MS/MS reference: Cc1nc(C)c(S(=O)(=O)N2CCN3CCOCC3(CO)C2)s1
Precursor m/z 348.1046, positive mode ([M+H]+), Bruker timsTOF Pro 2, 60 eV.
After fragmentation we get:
175.984 0.11 = C5H6NO2S2+
153.103 0.09 = C8H13N2O+
141.103 1.00 = C7H13N2O+
126.092 0.10 = C7H12NO+
124.077 0.06 = C7H10NO+
123.093 0.06 = C7H11N2+
113.108 0.11 = C6H13N2+
112.076 0.36 = C6H10NO+
112.022 0.05 = C5H6NS+
109.077 0.08 = C6H9N2+
100.076 0.11 = C5H10NO+
98.060 0.34 = C5H8NO+
97.076 0.08 = C5H9N2+
96.081 0.05 = C6H10N+
95.061 0.07 = C5H7N2+
82.065 0.08 = C5H8N+
Collision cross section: 176.7
